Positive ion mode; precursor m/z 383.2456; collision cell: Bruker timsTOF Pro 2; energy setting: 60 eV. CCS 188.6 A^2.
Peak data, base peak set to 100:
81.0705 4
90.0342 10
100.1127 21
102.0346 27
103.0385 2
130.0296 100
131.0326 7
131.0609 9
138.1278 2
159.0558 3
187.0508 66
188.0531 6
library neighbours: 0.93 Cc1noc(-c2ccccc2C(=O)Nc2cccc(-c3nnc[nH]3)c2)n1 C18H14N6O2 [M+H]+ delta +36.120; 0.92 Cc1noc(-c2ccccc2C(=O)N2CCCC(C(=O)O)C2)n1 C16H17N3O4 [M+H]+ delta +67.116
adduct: [M+H]+
neutral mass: 382.2369
candidate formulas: C14H35ClN8S (-2.8 ppm), C22H30N4O2 (+3.8 ppm), C27H30N2 (-6.7 ppm); 42 CHNOPSFCl formulas within 10 ppm
formula: C22H30N4O2
fragments: 187.0508 C10H7N2O2+; 130.0296 C8H4NO+; 102.0346 C7H4N+; 100.1127 C6H14N+; 90.0342 C6H4N+
smiles: Cc1noc(-c2ccccc2C(=O)NC2CCC(N3CCC(C)CC3)CC2)n1
